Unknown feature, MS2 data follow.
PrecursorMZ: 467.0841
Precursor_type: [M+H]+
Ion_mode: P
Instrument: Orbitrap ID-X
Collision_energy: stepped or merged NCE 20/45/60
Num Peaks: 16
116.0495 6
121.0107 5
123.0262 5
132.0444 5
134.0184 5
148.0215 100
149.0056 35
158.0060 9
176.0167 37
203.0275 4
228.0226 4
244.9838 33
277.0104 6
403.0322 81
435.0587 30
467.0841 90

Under [M+H]+, neutral M equals 467.0841 - 1.0073 = 466.0768 Da.
Taking C22H18N4O4S2 from the 232 candidates at 5 ppm (-0.3 ppm error, RDBE 16).
Breaking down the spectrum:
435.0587 C21H15N4O3S2+, loss of methanol (CH4O)
403.0322 C20H11N4O2S2+, loss of C2H8O2
203.0275 C10H7N2OS+, loss of C12H12N2O3S
158.0060 C9H4NS+, loss of C13H15N3O4S
Compound: O(C)C(=O)Nc1sc(-c2nc(-c3ccccc3)c(NC(=O)OC)s2)nc1-c1ccccc1; Formula: C22H18N4O4S2
